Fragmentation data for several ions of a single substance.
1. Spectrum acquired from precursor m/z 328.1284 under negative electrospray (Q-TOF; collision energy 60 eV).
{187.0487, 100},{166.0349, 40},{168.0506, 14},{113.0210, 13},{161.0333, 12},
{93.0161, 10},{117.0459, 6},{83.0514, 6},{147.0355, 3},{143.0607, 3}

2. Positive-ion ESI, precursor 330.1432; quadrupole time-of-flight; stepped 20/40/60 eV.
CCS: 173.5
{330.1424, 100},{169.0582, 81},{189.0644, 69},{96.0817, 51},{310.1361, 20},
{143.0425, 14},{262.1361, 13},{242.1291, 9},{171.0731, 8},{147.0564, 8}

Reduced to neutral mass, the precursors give 329.1357 from 328.1284 as [M-H]-, 329.1359 from 330.1432 as [M+H]+.
- What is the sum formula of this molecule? C15H18F3N3O2
- Label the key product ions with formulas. from the [M-H]- precursor, 187.0487 C8H6F3N2-, 168.0506 C8H6F2N2-, 161.0333 C6H4F3N2-, 117.0459 C7H5N2-, 83.0514 C5H7O-
- Best-matching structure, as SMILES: O=C(C1CCc2[nH]nc(C(F)(F)F)c2C1)N1CC(O)(C2CC2)C1
- Name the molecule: 3-cyclopropyl-1-[3-(trifluoromethyl)-4,5,6,7-tetrahydro-1H-indazole-5-carbonyl]azetidin-3-ol
